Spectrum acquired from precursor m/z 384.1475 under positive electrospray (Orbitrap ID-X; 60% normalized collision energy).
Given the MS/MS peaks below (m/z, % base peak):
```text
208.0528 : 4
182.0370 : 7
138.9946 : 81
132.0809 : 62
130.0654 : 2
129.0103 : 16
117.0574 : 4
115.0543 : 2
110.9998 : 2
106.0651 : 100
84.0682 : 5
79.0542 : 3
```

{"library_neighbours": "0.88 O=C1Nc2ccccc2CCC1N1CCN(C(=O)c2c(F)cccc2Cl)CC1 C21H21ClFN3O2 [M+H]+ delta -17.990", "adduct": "[M+H]+", "neutral_mass": "383.1401", "formula": "C21H22ClN3O2", "fragments": "138.9946 C7H4ClO+; 132.0809 C9H10N+; 106.0651 C7H8N+", "smiles": "O=C1Nc2ccccc2CCC1N1CCN(C(=O)c2cccc(Cl)c2)CC1"}
